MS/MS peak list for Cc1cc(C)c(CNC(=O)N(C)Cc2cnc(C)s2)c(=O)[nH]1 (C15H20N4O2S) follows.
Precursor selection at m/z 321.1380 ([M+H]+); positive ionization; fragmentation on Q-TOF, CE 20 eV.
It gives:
{100.0224, 4} C4H6NS+ | {112.0225, 9} C5H6NS+ | {136.0765, 100} C8H10NO+ | {143.0643, 49} C6H11N2S+ | {179.0821, 41} C9H11N2O2+ | {186.0702, 5} C7H12N3OS+ | {321.1385, 3} C15H21N4O2S+
CCS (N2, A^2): 174.0
